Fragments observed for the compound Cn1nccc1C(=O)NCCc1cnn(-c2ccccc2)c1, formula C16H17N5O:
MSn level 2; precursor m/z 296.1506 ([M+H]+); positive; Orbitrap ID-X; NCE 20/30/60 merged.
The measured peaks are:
mzs: [109.040,171.092,296.151,95.049,104.049,54.034,130.065,68.049,144.081,127.050,156.068,155.060,77.038,83.060,106.065,117.070,143.073,105.044]
intensities: [100,73,73,12,10,8,6,5,5,4,3,3,3,3,3,2,2,2]
